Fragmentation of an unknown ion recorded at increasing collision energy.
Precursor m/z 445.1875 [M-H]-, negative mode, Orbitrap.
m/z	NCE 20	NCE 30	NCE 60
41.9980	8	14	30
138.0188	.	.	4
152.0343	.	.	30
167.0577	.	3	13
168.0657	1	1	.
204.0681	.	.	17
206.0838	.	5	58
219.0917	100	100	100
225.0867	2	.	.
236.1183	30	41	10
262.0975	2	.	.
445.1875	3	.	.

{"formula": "C25H26N4O4", "name": "1-[2-(1H-INDOL-3-YL)-2-(PYRIDIN-3-YL)ETHYL]-3-(3,4,5-TRIMETHOXYPHENYL)UREA", "smiles": "COc1cc(NC(=O)NCC(c2cccnc2)c2c[nH]c3ccccc23)cc(OC)c1OC"}
